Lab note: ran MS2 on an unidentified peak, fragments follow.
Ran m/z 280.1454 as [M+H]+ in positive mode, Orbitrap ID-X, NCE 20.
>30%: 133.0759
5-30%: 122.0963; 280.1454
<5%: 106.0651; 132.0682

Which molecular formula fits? C17H17N3O. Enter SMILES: c12ccccc1c(NC(=O)Nc1ccc(CC)cc1)c[nH]2.
